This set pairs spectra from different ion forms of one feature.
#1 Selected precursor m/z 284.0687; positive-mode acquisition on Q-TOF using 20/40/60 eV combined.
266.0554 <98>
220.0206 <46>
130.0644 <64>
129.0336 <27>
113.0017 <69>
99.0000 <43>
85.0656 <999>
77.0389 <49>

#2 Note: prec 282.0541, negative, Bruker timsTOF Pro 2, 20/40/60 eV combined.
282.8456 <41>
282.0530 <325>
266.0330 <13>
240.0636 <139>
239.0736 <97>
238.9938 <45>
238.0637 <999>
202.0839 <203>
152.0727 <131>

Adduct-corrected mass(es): 283.0614 from 284.0687 as [M+H]+; 283.0614 from 282.0541 as [M-H]-.
{"formula": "C13H14ClNO4", "fragments": "from the [M-H]- precursor, 238.0637 C12H13ClNO2-", "smiles": "O=C(O)c1cc(NC(=O)C2CCCCO2)ccc1Cl", "name": "2-chloro-5-(oxane-2-amido)benzoic acid"}
